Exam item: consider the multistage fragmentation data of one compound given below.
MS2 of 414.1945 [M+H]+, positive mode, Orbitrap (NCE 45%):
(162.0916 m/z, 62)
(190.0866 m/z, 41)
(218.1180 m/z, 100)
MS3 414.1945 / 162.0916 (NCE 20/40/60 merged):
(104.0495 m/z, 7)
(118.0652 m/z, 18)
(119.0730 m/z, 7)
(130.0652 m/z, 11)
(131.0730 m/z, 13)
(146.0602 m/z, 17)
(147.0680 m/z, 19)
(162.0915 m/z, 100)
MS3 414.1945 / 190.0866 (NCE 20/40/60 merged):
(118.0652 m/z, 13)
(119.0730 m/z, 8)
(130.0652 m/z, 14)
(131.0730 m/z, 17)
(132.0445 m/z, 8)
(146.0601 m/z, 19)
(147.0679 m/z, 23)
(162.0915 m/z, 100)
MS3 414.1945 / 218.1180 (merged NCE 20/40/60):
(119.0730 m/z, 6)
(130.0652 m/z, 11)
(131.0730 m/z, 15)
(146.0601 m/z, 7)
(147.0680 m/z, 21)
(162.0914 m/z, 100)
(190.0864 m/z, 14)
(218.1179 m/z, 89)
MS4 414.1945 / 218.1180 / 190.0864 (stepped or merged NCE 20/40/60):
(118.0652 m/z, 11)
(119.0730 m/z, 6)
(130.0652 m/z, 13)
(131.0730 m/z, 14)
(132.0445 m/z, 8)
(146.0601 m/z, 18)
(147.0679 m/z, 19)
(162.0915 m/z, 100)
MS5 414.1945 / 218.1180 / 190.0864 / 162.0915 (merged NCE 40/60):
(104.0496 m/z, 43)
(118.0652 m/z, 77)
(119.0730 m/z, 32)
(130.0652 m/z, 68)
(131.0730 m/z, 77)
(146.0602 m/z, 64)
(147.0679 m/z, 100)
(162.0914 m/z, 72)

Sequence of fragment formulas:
C23H29ClN3O2+, minus C13H17ClN2O gives C10H12NO+
C23H29ClN3O2+, minus C12H17ClN2 gives C11H12NO2+
C23H29ClN3O2+, minus C10H13ClN2 gives C13H16NO2+, minus C2H4 gives C11H12NO2+, minus CO gives C10H12NO+
Composition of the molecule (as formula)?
C23H28ClN3O2
Give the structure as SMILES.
C1(=O)CCc2c(OC)cccc2N1CCCN1CCN(c2cccc(Cl)c2)CC1
